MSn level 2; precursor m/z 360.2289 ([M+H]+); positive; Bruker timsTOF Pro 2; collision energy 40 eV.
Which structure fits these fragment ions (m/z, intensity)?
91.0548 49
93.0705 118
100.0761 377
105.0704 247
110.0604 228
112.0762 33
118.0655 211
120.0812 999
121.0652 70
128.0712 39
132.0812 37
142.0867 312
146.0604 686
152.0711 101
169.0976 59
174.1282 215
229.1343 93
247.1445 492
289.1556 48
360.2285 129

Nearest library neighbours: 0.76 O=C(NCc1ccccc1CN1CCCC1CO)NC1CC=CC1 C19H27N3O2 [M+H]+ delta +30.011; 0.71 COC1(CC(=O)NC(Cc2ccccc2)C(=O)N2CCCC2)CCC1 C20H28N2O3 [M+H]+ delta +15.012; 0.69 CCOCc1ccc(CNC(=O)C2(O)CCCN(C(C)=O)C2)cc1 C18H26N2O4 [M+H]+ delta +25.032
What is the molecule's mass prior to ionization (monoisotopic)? 359.2209
Formula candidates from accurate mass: C15H32F3N3OS (-0.5 ppm), C20H29N3O3 (+2.0 ppm), C15H29F4N3O2 (+5.7 ppm), C17H33N3O3S (-7.3 ppm); 28 CHNOPSFCl formulas within 10 ppm
MolecularFormula: C20H29N3O3
Deduced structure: CC(=O)N1CCCC(O)(C(=O)NCc2ccccc2CN2CCCC2)C1
